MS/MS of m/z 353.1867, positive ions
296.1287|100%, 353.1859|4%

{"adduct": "[M+H]+", "candidate_formulas": "C21H24N2O3 (+2.1 ppm), C11H22F2N8O3 (+3.2 ppm), C14H21FN8O2 (+6.5 ppm); 47 CHNOPSFCl formulas within 10 ppm", "formula": "C21H24N2O3", "smiles": "CC(C)COc1ccc(C(=O)Nc2cccc(C(=O)NC3CC3)c2)cc1", "instrument": "Bruker timsTOF Pro 2", "collision_energy": "20 eV", "ccs": "203.2"}
